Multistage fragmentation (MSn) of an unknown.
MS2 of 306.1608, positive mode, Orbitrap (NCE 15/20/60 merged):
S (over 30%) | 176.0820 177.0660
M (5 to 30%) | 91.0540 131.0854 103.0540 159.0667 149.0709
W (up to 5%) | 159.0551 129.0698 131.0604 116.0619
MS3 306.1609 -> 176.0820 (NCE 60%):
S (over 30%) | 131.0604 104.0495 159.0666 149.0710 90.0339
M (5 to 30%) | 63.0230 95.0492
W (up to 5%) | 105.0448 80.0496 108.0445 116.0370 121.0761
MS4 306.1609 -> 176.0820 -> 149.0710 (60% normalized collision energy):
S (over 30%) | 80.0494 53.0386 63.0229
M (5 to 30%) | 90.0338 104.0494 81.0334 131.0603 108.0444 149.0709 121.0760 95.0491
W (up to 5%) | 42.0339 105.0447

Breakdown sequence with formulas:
C19H20N3O+ -(C10H10)-> C9H10N3O+ -(CHN)-> C8H9N2O+
Q: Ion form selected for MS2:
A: [M+H]+
Q: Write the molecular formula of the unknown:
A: C19H19N3O
Q: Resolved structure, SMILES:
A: Cc1nc2c(C(=O)NC3(c4ccccc4)CCC3)cccc2[nH]1
